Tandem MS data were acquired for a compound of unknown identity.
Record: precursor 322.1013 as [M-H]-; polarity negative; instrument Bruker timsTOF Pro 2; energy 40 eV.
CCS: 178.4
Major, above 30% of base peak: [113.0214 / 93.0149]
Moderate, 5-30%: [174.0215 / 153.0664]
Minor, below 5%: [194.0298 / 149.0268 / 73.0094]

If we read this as [M-H]-, the neutral should be 322.1013 + 1.0073 = 323.1086 Da.
Accurate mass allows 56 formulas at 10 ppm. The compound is C15H15F2N3O3 (+1.3 ppm, 9 rings plus double bonds).
Which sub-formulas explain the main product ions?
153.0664 C7H9N2O2-, loss of C8H5F2NO
113.0214 C6H3F2-, loss of C9H11N3O3
93.0149 C6H2F-, loss of C9H12FN3O3
Interpreted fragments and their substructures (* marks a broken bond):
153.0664 *c1nnc(C2CCCOC2)o1
113.0214 *c1cccc(F)c1F
The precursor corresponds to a C15H15F2N3O3 species with structure O=C(NCc1nnc(C2CCCOC2)o1)c1cccc(F)c1F.
